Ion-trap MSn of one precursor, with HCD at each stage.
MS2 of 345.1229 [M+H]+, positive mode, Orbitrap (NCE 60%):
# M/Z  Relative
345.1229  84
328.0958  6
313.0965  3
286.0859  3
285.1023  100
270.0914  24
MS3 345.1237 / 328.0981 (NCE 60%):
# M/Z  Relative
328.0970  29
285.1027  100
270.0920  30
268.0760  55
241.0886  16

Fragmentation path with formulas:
C21H17N2O3+, minus H3N gives C21H14NO3+
Predicted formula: C21H16N2O3
Classification: Organoheterocyclic compounds > Benzopyrans > 1-benzopyrans
Resolved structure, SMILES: c1c(N)ccc2c(-c3ccccc3C(=O)OC)c3ccc(=N)cc-3oc12
Which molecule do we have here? Rhodamine 123 free base
